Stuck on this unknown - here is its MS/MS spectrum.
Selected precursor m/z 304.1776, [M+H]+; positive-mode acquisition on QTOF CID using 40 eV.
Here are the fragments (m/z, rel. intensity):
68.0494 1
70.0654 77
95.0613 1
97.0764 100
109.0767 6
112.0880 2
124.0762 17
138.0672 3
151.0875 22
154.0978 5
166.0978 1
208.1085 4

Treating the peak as [M+H]+ leaves a neutral of 304.1776 - 1.0073 = 303.1703 Da.
Of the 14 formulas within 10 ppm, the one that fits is C15H21N5O2 (+2.6 ppm, RDBE 8).
Top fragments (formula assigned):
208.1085 C10H14N3O2+, loss of C5H8N2
154.0978 C7H12N3O+, loss of C8H10N2O
151.0875 C8H11N2O+, loss of C7H11N3O
124.0762 C7H10NO+, loss of C8H12N4O
109.0767 C6H9N2+, loss of C9H13N3O2
97.0764 C5H9N2+, loss of C10H13N3O2
70.0654 C4H8N+, loss of C11H14N4O2; pyrrolinium (proline/pyrrolidine immonium)
Which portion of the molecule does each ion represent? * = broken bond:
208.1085 *CCC(=O)N1CCCC1c1noc(C)n1
154.0978 *N1CCCC1c1noc(C)n1
151.0875 *C(=O)CCn1nc(C)cc1C
124.0762 *CCC(=O)N1CCCC1*
Candidate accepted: Cc1cc(C)n(CCC(=O)N2CCCC2c2noc(C)n2)n1, C15H21N5O2.
This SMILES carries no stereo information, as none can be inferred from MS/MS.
